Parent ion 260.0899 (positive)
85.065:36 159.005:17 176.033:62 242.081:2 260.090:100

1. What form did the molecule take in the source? [M+H-CH3OH]+
2. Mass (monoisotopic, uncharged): 291.1082
3. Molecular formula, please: C13H16F3NO3
4. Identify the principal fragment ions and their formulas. 176.033 C7H5F3NO+, 159.005 C7H2F3O+, 85.065 C5H9O+
5. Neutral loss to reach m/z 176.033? C5H8O
6. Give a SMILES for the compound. COCC(C)(CCO)NC(=O)c1cc(F)c(F)cc1F
7. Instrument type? Bruker timsTOF Pro 2
8. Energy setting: 20 eV
9. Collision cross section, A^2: 148.2
